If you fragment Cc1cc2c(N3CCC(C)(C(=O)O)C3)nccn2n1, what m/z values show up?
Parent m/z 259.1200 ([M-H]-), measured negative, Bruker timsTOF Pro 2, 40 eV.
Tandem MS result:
>30% at m/z 147.0674 [C7H7N4-].
5-30% at m/z 132.0434	215.1277.
<5% at m/z 145.0513 [C7H5N4-]	106.0424.
Ion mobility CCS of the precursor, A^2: 167.9
